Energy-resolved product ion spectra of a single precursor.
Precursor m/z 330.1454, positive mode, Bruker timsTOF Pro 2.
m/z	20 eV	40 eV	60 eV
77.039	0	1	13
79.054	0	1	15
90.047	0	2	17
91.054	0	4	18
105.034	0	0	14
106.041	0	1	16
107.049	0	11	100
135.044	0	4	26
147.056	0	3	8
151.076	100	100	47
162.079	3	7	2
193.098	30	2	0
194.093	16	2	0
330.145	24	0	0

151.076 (C9H11O2+) rules the low-energy spectrum, and 107.049 (C7H7O+) rules the high-energy one.
- Name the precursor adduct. [M+H]+
- Which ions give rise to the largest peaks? 194.093 C9H12N3O2+; 193.098 C10H13N2O2+; 151.076 C9H11O2+; 135.044 C8H7O2+; 107.049 C7H7O+; 105.034 C7H5O+; 91.054 C7H7+; 90.047 C7H6+
- Which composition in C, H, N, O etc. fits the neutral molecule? C17H19N3O4
- In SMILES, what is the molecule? Cc1noc(C)c1Cc1nc(Cc2ccc(OC)c(OC)c2)no1
